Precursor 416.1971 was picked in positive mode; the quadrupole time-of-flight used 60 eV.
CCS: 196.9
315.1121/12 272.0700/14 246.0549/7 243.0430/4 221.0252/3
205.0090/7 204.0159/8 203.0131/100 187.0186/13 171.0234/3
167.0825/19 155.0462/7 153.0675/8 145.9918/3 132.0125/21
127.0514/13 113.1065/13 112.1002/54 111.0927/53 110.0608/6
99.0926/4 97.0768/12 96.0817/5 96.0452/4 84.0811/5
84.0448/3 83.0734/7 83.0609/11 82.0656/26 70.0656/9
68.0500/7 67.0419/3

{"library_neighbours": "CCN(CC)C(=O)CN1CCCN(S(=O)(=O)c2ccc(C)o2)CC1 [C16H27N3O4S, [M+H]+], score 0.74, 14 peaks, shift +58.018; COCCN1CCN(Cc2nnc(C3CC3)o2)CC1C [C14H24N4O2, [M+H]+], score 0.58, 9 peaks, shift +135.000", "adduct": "[M+H]+", "formula": "C17H29N5O5S", "smiles": "Cn1cc(S(=O)(=O)N2CCCN(CC(=O)NC(C)(C)C)CC2)c(=O)n(C)c1=O"}
